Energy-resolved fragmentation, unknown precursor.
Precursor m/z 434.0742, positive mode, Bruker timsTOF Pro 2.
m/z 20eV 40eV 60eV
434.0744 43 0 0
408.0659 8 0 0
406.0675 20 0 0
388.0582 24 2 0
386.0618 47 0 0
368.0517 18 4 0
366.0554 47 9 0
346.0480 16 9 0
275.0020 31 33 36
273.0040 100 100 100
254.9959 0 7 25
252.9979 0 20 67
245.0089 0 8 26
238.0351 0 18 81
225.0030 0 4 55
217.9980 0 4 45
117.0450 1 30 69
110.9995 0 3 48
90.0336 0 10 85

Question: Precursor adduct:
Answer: [M+H]+
Question: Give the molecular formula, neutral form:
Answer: C18H11ClF3N7O
Question: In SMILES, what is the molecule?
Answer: O=C(Nc1cccc(-n2cnnn2)c1)c1cnn(-c2ccc(Cl)cc2)c1C(F)(F)F
